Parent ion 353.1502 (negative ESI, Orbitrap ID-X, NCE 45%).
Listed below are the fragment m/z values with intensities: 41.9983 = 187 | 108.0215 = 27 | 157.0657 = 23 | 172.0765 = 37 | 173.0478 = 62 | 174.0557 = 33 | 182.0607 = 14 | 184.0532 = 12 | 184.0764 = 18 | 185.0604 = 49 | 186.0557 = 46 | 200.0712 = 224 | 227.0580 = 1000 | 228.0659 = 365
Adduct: [M-H]-
Formula: C20H22N2O4
Smiles: NC(=O)c1cccc(-c2cc(OC(=O)NC3CCCCC3)ccc2O)c1
